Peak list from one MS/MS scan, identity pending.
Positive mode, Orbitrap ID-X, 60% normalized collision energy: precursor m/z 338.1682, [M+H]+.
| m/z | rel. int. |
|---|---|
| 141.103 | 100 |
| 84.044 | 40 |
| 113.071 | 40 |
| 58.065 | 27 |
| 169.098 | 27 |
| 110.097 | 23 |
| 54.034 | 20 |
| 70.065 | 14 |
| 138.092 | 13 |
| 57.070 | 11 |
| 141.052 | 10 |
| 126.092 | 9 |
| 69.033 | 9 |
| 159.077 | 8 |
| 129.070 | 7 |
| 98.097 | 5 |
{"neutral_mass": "337.1602", "precursor_ion": "C17H22F2N3O2+", "fragments": "141.103 C7H13N2O+; 113.071 C5H9N2O+; 84.044 C4H6NO+", "diagnostic_ions": "57.070 = butyl cation", "formula": "C17H21F2N3O2", "rdbe": "8", "groups": "imide; aniline nitrogen; urea; benzene ring; aryl fluoride", "smiles": "CC1(C)NC(=O)N(CCCN2CCCc3cc(F)cc(F)c32)C1=O"}
